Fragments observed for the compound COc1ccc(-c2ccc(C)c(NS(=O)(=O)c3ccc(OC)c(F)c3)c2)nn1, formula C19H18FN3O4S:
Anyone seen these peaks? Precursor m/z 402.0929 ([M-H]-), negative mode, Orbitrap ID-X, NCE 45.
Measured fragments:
MZ                     Relative intensity (%)
=============================================
95.0295                25
110.0168               6
111.0244               7
123.0443               18
125.0400               29
126.0113               49
173.9782               19
189.0016               100
228.0774               5
265.0771               6
281.0733               5
283.0884               6
308.0830               10
323.1065               10
